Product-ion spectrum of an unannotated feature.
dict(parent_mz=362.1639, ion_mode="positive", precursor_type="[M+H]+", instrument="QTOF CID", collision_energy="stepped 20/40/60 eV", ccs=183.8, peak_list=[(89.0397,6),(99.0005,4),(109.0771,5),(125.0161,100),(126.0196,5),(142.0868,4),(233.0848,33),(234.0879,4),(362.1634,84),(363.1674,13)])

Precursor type [M+H]+; M(neutral) = 362.1639 - 1.0073 = 361.1566 Da.
Searched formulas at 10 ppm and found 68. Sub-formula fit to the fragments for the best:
C19H24ClN3O2 +2.5 ppm, 91%
C18H24N3O3P +3.0 ppm, 93%
C17H20FN5O3 +4.4 ppm, 93%
The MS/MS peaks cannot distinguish C19H24ClN3O2 from C18H24N3O3P. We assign C19H24ClN3O2 (+2.5 ppm error, RDBE 9).
Annotated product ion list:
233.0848 C13H14ClN2+, loss of C6H11NO2
142.0868 C7H12NO2+, loss of C12H13ClN2
125.0161 C7H6Cl+, loss of C12H19N3O2; chlorobenzyl
109.0771 C6H9N2+, loss of C13H16ClNO2
89.0397 C7H5+, loss of C12H20ClN3O2
Annotation: Cc1nn(Cc2ccccc2Cl)c(C)c1CN(C)C(=O)C1CCCO1, C19H24ClN3O2
Stereochemistry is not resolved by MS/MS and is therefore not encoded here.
